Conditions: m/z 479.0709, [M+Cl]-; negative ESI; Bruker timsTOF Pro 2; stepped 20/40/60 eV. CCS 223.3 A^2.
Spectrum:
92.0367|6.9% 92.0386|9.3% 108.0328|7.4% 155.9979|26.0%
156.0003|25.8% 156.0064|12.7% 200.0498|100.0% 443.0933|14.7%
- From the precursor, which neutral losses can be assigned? ClH (hydrogen chloride) to 443.0933
- Which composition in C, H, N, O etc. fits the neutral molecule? C21H21ClN4O3S
- Identify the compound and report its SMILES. CN(C)S(=O)(=O)c1ccc(NC(=O)NC(c2ccccc2)c2cccc(Cl)c2)nc1
